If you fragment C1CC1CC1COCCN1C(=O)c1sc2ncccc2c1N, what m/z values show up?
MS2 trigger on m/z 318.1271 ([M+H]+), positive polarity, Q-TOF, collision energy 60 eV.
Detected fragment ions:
MZ int
149.017 100
105.045 90
147.002 19
177.012 16
122.007 14
134.007 10
78.034 6
103.030 3
151.032 3
106.996 3
CCS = 176.5
